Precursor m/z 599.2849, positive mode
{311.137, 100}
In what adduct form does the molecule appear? [2M+Na]+. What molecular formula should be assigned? C16H20N2O3. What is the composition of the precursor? C32H40N4NaO6+. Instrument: Bruker timsTOF Pro 2. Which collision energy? stepped 20/40/60 eV. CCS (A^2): 228.1.
